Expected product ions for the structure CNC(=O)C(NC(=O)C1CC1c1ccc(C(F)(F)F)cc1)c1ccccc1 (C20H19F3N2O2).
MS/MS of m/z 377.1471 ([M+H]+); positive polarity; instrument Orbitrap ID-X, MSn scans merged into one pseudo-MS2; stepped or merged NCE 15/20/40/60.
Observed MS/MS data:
Intense (>30%): 106.0651 [C7H8N+], 145.0649 [C10H9O+], 318.1112 [C18H15F3NO+]
Moderate (5-30%): 79.0542 [C6H7+], 120.0809 [C8H10N+], 144.0571 [C10H8O+], 155.0605 [C10H7N2+], 165.0513 [C10H7F2+], 185.0576 [C10H8F3+], 193.0462 [C11H7F2O+], 213.0525 [C11H8F3O+], 223.0482, 346.1065 [C19H15F3NO2+]
Faint (<5%): 127.0543 [C10H7+], 195.0419 [C11H6F3+], 377.1491 [C20H20F3N2O2+]
